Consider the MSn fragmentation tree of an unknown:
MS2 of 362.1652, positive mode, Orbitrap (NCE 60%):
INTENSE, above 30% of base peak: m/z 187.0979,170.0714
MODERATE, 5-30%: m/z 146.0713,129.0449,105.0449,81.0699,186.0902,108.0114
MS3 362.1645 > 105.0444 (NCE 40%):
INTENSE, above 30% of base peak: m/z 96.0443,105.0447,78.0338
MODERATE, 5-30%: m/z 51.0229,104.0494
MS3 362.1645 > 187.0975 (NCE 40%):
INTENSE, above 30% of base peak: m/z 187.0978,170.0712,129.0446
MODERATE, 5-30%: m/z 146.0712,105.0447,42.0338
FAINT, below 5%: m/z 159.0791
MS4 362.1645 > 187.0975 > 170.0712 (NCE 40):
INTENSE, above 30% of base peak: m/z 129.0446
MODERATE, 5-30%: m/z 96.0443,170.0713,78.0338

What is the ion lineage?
C17H24N5O2S+ -(C11H19N3O2S)-> C6H5N2+
C17H24N5O2S+ -(C7H13NO2S)-> C10H11N4+ -(H3N)-> C10H8N3+
Question: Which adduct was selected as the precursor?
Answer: [M+H]+
Question: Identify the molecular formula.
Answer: C17H23N5O2S
Question: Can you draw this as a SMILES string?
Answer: Cc1nc(NC2CCCC2CNS(C)(=O)=O)cc(-c2ccccn2)n1
